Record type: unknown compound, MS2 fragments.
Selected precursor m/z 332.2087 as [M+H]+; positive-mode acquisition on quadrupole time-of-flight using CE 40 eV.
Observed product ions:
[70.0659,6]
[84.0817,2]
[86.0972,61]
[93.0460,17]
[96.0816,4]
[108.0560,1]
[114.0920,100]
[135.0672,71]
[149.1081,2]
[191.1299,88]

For [M+H]+ the neutral molecule weighs 332.2087 - 1.0073 = 331.2014.
Formula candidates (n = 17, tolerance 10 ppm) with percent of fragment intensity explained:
C17H25N5O2 +1.8 ppm, 100%
C12H23F2N9 -9.1 ppm, 100%
C15H24F3N5 +9.2 ppm, 100%
The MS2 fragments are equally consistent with C17H25N5O2 and with C12H23F2N9; C17H25N5O2 is the formula (+1.8 ppm, RDBE 8).
Major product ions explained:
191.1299 C10H15N4+, loss of C7H11NO2
135.0672 C6H7N4+, loss of C11H19NO2
114.0920 C6H12NO+, loss of C11H14N4O
93.0460 C5H5N2+, loss of C12H21N3O2
86.0972 C5H12N+, loss of C12H14N4O2
Substructure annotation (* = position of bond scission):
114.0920 *C1CN(C)CC(C)O1
93.0460 *Nc1ccc(*)nc1
86.0972 *CN(C)CC(*)C
Identified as c1cc(NC(C)(C)C)cnc1-c1noc(C2CN(C)CC(C)O2)n1 (molecular formula C17H25N5O2).
